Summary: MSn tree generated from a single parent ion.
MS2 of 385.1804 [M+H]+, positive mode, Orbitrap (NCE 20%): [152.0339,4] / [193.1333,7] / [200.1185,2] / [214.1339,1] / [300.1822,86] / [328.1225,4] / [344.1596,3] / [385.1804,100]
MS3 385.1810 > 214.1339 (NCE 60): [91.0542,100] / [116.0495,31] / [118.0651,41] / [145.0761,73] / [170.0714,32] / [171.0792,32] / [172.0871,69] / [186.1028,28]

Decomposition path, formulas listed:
C19H25N6OS+ -(C6H9N3OS)-> C13H16N3+
1. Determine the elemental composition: C19H24N6OS
2. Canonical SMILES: CN1CC(c2ccnc(N3CCCC3)n2)C2(C1)CN(C(=O)c1nccs1)C2
3. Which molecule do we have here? 6-methyl-8-[2-(pyrrolidin-1-yl)pyrimidin-4-yl]-2-(1,3-thiazole-2-carbonyl)-2,6-diazaspiro[3.4]octane
